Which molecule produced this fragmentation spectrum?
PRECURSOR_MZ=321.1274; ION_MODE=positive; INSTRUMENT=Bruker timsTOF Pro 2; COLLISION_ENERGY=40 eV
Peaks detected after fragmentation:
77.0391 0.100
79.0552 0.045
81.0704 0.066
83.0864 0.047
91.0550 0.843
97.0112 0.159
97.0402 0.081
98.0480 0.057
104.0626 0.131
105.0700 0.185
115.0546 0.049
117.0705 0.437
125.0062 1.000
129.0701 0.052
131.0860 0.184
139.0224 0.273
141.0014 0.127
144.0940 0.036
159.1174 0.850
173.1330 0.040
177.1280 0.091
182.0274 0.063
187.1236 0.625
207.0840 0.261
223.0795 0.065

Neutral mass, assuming [M+H]+: 321.1274 - 1.0073 = 320.1201 Da.
Tolerance 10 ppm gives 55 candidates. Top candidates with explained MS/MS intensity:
C13H21FN2O4S -1.5 ppm, 88%
C16H20N2O3S +2.1 ppm, 100%
C14H25O4PS -3.1 ppm, 84%
C12H19F2N4O2P -3.9 ppm, 79%
C10H21N6O2PS +5.3 ppm, 100%
Equal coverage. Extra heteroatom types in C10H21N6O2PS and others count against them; C16H20N2O3S stands (+2.1 ppm, RDBE 8).
Subformula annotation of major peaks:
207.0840 C12H15OS+, loss of C4H6N2O2
159.1174 C12H15+, loss of C4H6N2O3S
139.0224 C7H7OS+, loss of C9H14N2O2
125.0062 C6H5OS+, loss of C10H16N2O2
117.0705 C9H9+, loss of C7H12N2O3S
105.0700 C8H9+, loss of C8H12N2O3S
91.0550 C7H7+, loss of C9H14N2O3S; benzyl/tropylium
For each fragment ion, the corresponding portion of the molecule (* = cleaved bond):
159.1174 *c1ccc(C2CCCCC2)cc1
Record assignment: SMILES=Cc1nonc1CS(=O)(=O)c1ccc(C2CCCCC2)cc1; formula=C16H20N2O3S
